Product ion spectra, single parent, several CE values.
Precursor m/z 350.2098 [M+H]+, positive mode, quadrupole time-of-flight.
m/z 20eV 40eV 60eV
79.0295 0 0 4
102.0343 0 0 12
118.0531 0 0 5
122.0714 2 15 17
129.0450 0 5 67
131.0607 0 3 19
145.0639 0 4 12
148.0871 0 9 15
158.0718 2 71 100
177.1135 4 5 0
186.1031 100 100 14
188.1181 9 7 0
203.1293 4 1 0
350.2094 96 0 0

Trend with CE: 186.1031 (C11H12N3+) dominant early, 158.0718 (C9H8N3+) dominant late.
- Formula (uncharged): C19H23N7
- Tentative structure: c1cnc(N2CCN(CCCNc3cnc4ccccc4n3)CC2)nc1
